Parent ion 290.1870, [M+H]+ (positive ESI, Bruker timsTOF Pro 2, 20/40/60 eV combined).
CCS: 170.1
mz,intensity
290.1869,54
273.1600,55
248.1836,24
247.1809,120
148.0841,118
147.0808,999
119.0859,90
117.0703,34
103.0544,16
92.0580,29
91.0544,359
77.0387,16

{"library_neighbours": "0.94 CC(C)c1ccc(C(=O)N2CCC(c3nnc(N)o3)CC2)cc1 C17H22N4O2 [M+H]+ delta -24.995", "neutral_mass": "289.1790", "formula": "C16H23N3O2", "fragments": "273.1600 C16H21N2O2+; 247.1809 C15H23N2O+; 147.0808 C10H11O+; 119.0859 C9H11+; 117.0703 C9H9+; 91.0544 C7H7+", "neutral_losses": "H3N (ammonia) to 273.1600, CHNO (isocyanic acid) to 247.1809", "diagnostic_ions": "91.0544 = benzyl/tropylium", "smiles": "CCCc1ccc(C(=O)N2CCCN(C(N)=O)CC2)cc1"}
